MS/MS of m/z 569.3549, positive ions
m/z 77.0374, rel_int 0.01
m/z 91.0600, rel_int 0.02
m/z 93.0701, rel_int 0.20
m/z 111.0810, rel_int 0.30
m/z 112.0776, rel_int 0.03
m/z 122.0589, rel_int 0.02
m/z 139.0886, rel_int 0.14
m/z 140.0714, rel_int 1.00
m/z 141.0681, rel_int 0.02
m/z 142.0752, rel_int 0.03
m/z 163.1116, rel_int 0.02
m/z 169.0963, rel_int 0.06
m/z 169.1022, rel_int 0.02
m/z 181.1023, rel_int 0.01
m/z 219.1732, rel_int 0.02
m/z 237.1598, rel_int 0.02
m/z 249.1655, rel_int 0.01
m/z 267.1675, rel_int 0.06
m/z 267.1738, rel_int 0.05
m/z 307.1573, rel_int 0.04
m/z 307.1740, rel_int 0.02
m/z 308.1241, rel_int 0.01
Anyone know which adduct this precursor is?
[2M+H]+
Formula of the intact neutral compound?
C14H24N2O4
Name:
4-methyl-2-{[(1-methyl-2-oxopiperidin-4-yl)formamido]methyl}pentanoic acid
Identify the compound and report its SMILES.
CC(C)CC(CNC(=O)C1CCN(C)C(=O)C1)C(=O)O
MS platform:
Bruker timsTOF Pro 2
Energy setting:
60 eV
CCS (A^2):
234.6
